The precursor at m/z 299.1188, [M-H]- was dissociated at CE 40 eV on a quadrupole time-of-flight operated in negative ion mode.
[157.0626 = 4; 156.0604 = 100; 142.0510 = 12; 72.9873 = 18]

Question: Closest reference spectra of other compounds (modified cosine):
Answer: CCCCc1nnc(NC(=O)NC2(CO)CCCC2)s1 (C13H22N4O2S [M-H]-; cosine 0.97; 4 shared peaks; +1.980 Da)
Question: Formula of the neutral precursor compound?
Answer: C12H20N4O3S
Question: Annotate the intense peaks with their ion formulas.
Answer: 156.0604 C6H10N3S-, 142.0510 C6H8NO3-
Question: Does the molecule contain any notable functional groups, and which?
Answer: alcohol; urea
Question: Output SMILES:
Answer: CC(C)(C)c1nnc(NC(=O)NC2(CO)CCOC2)s1
